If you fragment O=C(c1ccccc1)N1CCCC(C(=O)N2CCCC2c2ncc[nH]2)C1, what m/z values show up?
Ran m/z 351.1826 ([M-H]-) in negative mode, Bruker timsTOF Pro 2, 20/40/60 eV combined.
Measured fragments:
Dominant (over 30%) | 351.1835
Intermediate (5 to 30%) | 98.0611, 107.0615, 119.0611, 120.0449, 136.0874, 230.1293, 231.1139
Minor (up to 5%) | 106.0533, 117.0454, 188.1075
CCS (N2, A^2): 183.7
